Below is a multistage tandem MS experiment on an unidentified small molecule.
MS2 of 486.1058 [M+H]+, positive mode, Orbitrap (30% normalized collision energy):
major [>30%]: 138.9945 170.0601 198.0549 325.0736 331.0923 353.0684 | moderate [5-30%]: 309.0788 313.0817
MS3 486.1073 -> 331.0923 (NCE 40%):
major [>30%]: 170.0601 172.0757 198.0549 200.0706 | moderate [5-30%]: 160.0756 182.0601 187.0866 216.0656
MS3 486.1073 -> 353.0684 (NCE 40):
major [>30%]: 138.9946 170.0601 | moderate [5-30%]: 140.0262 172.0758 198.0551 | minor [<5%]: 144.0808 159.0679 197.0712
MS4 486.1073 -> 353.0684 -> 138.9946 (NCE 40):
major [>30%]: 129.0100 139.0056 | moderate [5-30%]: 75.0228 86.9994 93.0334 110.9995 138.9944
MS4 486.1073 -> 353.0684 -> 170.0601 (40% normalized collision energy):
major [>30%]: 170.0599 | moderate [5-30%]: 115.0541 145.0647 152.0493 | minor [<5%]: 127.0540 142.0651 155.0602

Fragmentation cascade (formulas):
C23H21ClN3O7+ -(C7H6ClNO)-> C16H15N2O6+
C23H21ClN3O7+ -(C4H7NO4)-> C19H14ClN2O3+ -(C12H10N2O2)-> C7H4ClO+
C23H21ClN3O7+ -(C4H7NO4)-> C19H14ClN2O3+ -(C8H6ClNO2)-> C11H8NO+
1. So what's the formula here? C23H20ClN3O7
2. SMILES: O=C(O)CC(NC(=O)C(Cc1cc(=O)[nH]c2ccccc12)NC(=O)c1ccc(Cl)cc1)C(=O)O
